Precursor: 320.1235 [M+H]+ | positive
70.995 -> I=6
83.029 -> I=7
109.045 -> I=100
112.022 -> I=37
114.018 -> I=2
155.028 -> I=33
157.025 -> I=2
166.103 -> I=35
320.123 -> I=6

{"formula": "C16H18FN3OS", "fragments": "166.103 C10H13FN+; 155.028 C6H7N2OS+; 112.022 C5H6NS+; 109.045 C7H6F+", "smiles": "Cc1nc(CNC(=O)N(Cc2ccccc2F)C2CC2)cs1", "name": "1-cyclopropyl-1-[(2-fluorophenyl)methyl]-3-[(2-methyl-1,3-thiazol-4-yl)methyl]urea", "instrument": "Bruker timsTOF Pro 2", "collision_energy": "20/40/60 eV combined", "ccs": "170.1"}
